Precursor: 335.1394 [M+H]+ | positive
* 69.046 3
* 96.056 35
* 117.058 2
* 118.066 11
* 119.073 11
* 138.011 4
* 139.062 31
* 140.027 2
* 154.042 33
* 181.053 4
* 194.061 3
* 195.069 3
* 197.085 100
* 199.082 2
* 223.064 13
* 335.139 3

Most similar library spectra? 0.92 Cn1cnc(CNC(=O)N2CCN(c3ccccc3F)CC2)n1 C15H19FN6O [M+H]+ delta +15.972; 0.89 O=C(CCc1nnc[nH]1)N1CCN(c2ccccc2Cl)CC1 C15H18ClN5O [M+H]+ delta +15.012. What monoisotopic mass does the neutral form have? 334.1309. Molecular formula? C15H19ClN6O. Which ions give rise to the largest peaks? 197.085 C10H14ClN2+, 154.042 C8H9ClN+, 96.056 C4H6N3+. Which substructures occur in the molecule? aniline nitrogen; urea; benzene ring; piperazine; aryl chloride. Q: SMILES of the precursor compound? Cn1cnc(CNC(=O)N2CCN(c3ccccc3Cl)CC2)n1. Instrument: Bruker timsTOF Pro 2. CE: stepped 20/40/60 eV.
